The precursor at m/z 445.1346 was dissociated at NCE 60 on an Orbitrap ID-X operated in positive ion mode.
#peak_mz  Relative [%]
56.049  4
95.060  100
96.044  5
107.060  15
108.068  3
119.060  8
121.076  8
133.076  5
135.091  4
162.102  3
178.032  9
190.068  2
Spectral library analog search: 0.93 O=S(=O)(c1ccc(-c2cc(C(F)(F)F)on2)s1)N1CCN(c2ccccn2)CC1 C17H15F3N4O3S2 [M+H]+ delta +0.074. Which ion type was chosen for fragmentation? [M+H]+. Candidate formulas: C16H25FO13 (-1.3 ppm), C12H27ClF2N4O7S (+3.6 ppm), C21H24N4O3S2 (-3.7 ppm), C14H18F2N10O3S (+4.8 ppm); 148 CHNOPSFCl formulas within 5 ppm. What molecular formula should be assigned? C21H24N4O3S2. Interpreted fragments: 178.032 C9H8NOS+, 121.076 C7H9N2+, 119.060 C7H7N2+, 107.060 C6H7N2+, 95.060 C5H7N2+. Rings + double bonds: 12. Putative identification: 1-{[5-(2-CYCLOPENTYL-1,3-OXAZOL-5-YL)THIOPHEN-2-YL]SULFONYL}-4-(PYRIDIN-2-YL)PIPERAZINE. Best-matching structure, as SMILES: O=S(=O)(c1ccc(-c2cnc(C3CCCC3)o2)s1)N1CCN(c2ccccn2)CC1.
